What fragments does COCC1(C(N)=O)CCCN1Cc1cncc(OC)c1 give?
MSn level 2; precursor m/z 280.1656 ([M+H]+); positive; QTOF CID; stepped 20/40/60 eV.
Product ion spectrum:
65.039 <4%> C5H5+
78.034 <6%> C5H4N+
79.042 <7%> C5H5N+
80.026 <3%>
80.050 <19%> C5H6N+
82.065 <5%> C5H8N+
92.050 <10%> C6H6N+
94.066 <3%> C6H8N+
106.030 <5%> C6H4NO+
107.037 <8%> C6H5NO+
109.053 <19%> C6H7NO+
110.060 <6%> C6H8NO+
114.092 <15%> C6H12NO+
122.061 <91%> C7H8NO+
124.076 <81%> C7H10NO+
157.098 <5%> C7H13N2O2+
203.118 <3%> C12H15N2O+
235.145 <100%> C13H19N2O2+
248.140 <10%> C13H18N3O2+
280.166 <31%> C14H22N3O3+
Collision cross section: 165.0
